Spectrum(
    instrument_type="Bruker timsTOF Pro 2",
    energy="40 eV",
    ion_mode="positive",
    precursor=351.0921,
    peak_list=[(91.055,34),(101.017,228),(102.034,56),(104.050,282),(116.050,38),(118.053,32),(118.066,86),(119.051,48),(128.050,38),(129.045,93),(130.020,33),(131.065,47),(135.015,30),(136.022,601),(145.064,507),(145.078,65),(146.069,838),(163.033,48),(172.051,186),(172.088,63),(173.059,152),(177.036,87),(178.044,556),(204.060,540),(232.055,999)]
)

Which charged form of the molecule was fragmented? [M+H]+. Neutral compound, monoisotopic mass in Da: 350.0837. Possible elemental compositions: C18H11F5N2 (+1.7 ppm), C19H20Cl2O2 (+2.3 ppm), C18H14N4O2S (+3.1 ppm), C15H18N4O2S2 (-6.6 ppm), C23H14N2S (-8.4 ppm); 118 CHNOPSFCl formulas within 10 ppm. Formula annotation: C18H14N4O2S. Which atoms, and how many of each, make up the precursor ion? C18H15N4O2S+. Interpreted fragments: 232.055 C11H10N3OS+, 204.060 C10H10N3S+, 178.044 C8H8N3S+. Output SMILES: CC(Oc1ccc(C#N)cc1)C(=O)Nc1nc(-c2ccccc2)ns1.
